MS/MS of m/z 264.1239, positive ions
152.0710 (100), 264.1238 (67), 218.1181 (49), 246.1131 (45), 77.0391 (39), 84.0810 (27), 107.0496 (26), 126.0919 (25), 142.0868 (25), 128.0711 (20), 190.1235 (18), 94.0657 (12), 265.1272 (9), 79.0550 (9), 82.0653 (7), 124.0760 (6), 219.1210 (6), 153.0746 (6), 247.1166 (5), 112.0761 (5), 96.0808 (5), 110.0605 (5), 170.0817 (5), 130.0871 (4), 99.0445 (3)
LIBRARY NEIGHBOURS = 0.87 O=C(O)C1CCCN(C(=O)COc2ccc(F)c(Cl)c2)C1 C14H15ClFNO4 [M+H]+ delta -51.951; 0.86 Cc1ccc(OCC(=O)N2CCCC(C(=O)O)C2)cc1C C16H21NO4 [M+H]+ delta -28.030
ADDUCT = [M+H]+
NEUTRAL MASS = 263.1158
FORMULA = C14H17NO4
FRAGMENTS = 246.1131 C14H16NO3+; 218.1181 C13H16NO2+; 152.0710 C8H10NO2+
NEUTRAL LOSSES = H2O (water) to 246.1131, CH2O2 (formic acid (or H2O + CO)) to 218.1181
DIAGNOSTIC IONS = 84.0810 = tetrahydropyridinium (piperidine type), 77.0391 = phenyl
SMILES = C(=O)(COc1ccccc1)N1CCCC(C(=O)O)C1
NAME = 1-(2-phenoxyacetyl)piperidine-3-carboxylic acid
INSTRUMENT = Bruker timsTOF Pro 2
COLLISION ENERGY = stepped 20/40/60 eV
